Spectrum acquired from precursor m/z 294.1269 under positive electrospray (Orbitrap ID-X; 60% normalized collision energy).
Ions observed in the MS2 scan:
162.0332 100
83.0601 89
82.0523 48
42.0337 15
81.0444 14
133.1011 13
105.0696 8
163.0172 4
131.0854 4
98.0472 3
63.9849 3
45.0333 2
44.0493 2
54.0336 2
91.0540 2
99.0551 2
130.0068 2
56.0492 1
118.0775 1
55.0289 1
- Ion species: [M+H]+
- Which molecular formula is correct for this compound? C14H19N3O2S
- Top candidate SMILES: Cc1cc(C)cc(C(C)NS(=O)(=O)c2cn(C)cn2)c1
- What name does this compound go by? N-[1-(3,5-dimethylphenyl)ethyl]-1-methyl-1H-imidazole-4-sulfonamide
